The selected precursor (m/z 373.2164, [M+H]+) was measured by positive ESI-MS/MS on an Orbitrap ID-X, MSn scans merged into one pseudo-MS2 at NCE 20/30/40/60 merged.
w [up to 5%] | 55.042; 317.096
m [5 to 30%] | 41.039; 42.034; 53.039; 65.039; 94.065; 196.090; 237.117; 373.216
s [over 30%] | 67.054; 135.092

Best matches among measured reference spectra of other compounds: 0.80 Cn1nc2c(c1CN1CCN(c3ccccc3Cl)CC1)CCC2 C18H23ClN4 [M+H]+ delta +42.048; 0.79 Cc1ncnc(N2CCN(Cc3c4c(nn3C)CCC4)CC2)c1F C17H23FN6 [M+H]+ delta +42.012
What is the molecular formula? C19H28N6S
Can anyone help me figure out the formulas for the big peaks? 237.117 C11H17N4S+, 196.090 C9H14N3S+, 135.092 C8H11N2+, 67.054 C5H7+, 65.039 C5H5+, 53.039 C4H5+, 42.034 C2H4N+, 41.039 C3H5+
Rings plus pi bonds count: 9
Can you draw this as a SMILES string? CSc1nc(C)c(C)c(N2CCN(Cc3c4c(nn3C)CCC4)CC2)n1
